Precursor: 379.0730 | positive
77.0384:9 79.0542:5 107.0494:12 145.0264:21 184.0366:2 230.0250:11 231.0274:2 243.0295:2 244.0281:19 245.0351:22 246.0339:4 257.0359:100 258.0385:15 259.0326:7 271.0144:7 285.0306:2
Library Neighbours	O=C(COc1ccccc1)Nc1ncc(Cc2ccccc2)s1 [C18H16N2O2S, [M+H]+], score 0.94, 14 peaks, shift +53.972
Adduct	[M+H]+
Formula	C18H13F3N2O2S
Diagnostic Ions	77.0384 = phenyl
Rdbe	12
Smiles	O=C(COc1ccccc1)Nc1ncc(Cc2ccc(F)c(F)c2F)s1
Instrument	Bruker timsTOF Pro 2
Collision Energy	40 eV
Ccs	188.9
